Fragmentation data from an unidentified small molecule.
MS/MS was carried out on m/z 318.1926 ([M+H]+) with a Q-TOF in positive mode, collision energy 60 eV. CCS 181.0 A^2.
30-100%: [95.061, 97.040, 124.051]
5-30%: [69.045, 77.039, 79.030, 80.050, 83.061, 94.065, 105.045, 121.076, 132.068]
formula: C16H23N5O2
smiles: CC(C)Oc1nccnc1N1CC(CO)C(c2cnn(C)c2)C1
name: [(3S,4R)-4-(1-methyl-1H-pyrazol-4-yl)-1-[3-(propan-2-yloxy)pyrazin-2-yl]pyrrolidin-3-yl]methanol
